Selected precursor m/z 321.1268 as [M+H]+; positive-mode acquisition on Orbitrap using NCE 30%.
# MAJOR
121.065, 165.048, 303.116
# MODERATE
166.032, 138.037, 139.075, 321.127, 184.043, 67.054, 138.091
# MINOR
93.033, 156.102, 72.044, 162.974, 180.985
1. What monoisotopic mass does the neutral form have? 320.1195
2. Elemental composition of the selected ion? C16H21N2O3S+
3. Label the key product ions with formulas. 303.116 C16H19N2O2S+; 166.032 C8H8NOS+; 165.048 C8H9N2S+; 139.075 C8H11O2+; 138.091 C8H12NO+; 138.037 C7H8NS+; 121.065 C8H9O+; 67.054 C5H7+
4. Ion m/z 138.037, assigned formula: C7H8NS+
5. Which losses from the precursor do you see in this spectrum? H2O (water) to 303.116
6. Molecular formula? C16H20N2O3S
7. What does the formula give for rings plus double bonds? 8
8. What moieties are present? carboxylic acid; amide; thiazole
9. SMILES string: O=C(Cc1csc(C2CC2)n1)NC1C2CCC(C2)C1C(=O)O
